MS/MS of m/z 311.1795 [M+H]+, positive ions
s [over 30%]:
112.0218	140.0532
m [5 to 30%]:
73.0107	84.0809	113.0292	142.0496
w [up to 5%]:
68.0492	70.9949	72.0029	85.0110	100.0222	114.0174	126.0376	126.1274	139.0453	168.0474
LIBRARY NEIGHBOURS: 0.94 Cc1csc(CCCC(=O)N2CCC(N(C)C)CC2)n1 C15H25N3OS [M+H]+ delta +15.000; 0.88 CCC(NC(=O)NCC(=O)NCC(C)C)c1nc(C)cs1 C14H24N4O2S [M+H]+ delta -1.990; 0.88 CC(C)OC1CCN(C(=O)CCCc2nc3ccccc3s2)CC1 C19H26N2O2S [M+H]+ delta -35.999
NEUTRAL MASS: 310.1715
FORMULA: C16H26N2O2S
PRECURSOR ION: C16H27N2O2S+
FRAGMENTS: 168.0474 C8H10NOS+, 140.0532 C7H10NS+, 126.1274 C8H16N+, 113.0292 C5H7NS+, 112.0218 C5H6NS+, 84.0809 C5H10N+
GROUPS: amide, alcohol, piperidine, thiazole
SMILES: Cc1csc(CCCC(=O)N2CCCCC2CC(C)O)n1
INSTRUMENT: Bruker timsTOF Pro 2
COLLISION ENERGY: 60 eV
CCS: 174.3
